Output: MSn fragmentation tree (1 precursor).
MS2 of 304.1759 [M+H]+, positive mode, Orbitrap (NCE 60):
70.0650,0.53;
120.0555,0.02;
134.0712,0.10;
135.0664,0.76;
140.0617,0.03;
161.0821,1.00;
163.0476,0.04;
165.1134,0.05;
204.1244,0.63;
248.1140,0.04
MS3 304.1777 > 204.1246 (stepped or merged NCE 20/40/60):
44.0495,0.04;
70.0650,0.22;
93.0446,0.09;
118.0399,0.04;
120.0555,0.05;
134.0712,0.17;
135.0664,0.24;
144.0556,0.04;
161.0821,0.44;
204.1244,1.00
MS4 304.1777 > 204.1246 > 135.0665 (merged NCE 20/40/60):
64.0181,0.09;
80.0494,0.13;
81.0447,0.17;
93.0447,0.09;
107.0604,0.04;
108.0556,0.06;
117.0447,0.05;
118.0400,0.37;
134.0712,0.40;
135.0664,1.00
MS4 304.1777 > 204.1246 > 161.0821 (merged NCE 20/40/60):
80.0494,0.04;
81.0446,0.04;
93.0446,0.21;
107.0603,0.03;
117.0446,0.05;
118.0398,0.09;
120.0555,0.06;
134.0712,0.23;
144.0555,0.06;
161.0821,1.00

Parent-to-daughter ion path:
C15H22N5O2+ -(C5H8O2)-> C10H14N5+ -(C4H7N)-> C6H7N4+
C15H22N5O2+ -(C5H8O2)-> C10H14N5+ -(C2H5N)-> C8H9N4+
1. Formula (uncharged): C15H21N5O2
2. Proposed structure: CC(C)(C)OC(=O)N1CCN(c2ncnc3cc[nH]c23)CC1
